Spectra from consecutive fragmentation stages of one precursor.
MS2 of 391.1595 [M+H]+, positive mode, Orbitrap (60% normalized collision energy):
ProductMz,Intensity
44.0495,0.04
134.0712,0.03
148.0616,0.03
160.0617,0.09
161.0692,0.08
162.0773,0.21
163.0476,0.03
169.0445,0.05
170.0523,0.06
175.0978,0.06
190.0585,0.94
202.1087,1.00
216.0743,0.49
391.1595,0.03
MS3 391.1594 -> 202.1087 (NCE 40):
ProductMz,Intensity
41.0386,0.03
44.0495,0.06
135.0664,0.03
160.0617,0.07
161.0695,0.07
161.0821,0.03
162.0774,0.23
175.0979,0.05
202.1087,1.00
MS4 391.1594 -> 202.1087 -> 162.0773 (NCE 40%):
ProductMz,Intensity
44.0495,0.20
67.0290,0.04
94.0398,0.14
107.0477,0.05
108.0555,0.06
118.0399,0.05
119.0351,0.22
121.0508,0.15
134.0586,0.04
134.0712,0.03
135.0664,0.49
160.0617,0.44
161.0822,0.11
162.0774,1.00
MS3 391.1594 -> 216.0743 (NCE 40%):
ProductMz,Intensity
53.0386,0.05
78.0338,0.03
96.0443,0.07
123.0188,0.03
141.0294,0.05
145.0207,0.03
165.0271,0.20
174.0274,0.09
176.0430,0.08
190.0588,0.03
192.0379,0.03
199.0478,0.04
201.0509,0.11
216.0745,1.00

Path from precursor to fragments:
C17H18F3N8+ -(C7H6F3N3)-> C10H12N5+ -(C3H4)-> C7H8N5+
C17H18F3N8+ -(C8H9N5)-> C9H9F3N3+
Formula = C17H17F3N8
Smiles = FC(F)(F)c1ccnc(N2CCN(c3ncnc4c3ncn4C3CC3)CC2)n1
Name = 9-cyclopropyl-6-{4-[4-(trifluoromethyl)pyrimidin-2-yl]piperazin-1-yl}-9H-purine
